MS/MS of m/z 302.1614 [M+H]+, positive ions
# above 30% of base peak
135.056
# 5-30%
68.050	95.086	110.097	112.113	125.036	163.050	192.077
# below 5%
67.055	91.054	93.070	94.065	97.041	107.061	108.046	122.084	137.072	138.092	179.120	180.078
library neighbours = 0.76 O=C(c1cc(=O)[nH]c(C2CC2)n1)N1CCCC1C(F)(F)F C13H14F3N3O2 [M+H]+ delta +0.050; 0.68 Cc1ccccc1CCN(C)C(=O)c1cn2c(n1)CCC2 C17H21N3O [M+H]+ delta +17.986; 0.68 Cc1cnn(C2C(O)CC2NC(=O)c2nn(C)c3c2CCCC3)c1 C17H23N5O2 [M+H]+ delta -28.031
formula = C15H19N5O2
fragments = 192.077 C9H10N3O2+, 163.050 C8H7N2O2+, 135.056 C7H7N2O+, 125.036 C5H5N2O2+, 112.113 C7H14N+, 110.097 C7H12N+, 95.086 C7H11+, 68.050 C4H6N+
rdbe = 9
name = 2-cyclopropyl-6-[4-(3-methyl-3H-diazirin-3-yl)piperidine-1-carbonyl]-3,4-dihydropyrimidin-4-one
smiles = CC1(C2CCN(C(=O)c3cc(=O)[nH]c(C4CC4)n3)CC2)N=N1
instrument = Bruker timsTOF Pro 2
collision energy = 40 eV
ccs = 176.6
